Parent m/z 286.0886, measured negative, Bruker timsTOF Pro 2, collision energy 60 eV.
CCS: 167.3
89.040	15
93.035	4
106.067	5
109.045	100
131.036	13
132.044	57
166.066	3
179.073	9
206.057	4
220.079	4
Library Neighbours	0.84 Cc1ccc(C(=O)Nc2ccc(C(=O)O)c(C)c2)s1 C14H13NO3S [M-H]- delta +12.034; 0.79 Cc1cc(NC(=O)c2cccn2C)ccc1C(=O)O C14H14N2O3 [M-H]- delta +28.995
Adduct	[M-H]-
Candidate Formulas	C16H14FNO3 (+0.4 ppm), C10H16F3NO5 (-7.6 ppm), C7H19FN5O2PS (-7.8 ppm), C10H19ClFNO5 (+8.0 ppm), C12H10FN7O (+9.7 ppm); 35 CHNOPSFCl formulas within 10 ppm
Formula	C16H14FNO3
Name	4-[2-(2-fluorophenyl)acetamido]-3-methylbenzoic acid
Smiles	Cc1cc(C(=O)O)ccc1NC(=O)Cc1ccccc1F
